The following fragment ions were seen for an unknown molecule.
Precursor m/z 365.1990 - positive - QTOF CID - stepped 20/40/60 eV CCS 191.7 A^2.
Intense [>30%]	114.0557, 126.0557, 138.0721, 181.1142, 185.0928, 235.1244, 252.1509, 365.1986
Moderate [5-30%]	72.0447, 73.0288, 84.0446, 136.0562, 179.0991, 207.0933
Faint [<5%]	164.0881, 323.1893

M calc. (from [M+H]+): 365.1990 - 1.0073 = 364.1917 Da
There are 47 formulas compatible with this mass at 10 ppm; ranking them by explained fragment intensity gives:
C18H25FN4O3 +1.8 ppm, 100%
C12H26FN8O2P +4.6 ppm, 100%
C11H22F2N10O2 +6.0 ppm, 97%
Result: C18H25FN4O3 (+1.8 ppm, RDBE 8). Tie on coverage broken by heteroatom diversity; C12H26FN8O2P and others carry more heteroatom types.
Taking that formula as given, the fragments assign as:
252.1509 C13H19FN3O+, loss of C5H7NO2
235.1244 C13H16FN2O+, loss of C5H10N2O2
207.0933 C11H12FN2O+, loss of C7H14N2O2
185.0928 C8H13N2O3+, loss of C10H13FN2
181.1142 C10H14FN2+, loss of C8H12N2O3
179.0991 C10H12FN2+, loss of C8H14N2O3
138.0721 C8H9FN+, loss of C10H17N3O3
114.0557 C5H8NO2+, loss of C13H18FN3O
72.0447 C3H6NO+, loss of C15H20FN3O2
Annotation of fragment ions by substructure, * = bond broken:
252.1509 *NCCC(=O)N1CCN(c2ccc(F)cc2)CC1
235.1244 *CCC(=O)N1CCN(c2ccc(F)cc2)CC1
207.0933 *C(=O)N1CCN(c2ccc(F)cc2)CC1
185.0928 *C(=O)CCNC(=O)CCNC(C)=O
Best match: 3-acetamido-N-{3-[4-(4-fluorophenyl)piperazin-1-yl]-3-oxopropyl}propanamide (C18H25FN4O3), SMILES C1CN(c2ccc(F)cc2)CCN1C(=O)CCNC(=O)CCNC(C)=O
